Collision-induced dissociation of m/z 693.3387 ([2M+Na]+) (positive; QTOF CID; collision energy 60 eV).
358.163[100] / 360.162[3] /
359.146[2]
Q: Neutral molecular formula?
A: C19H21N5O
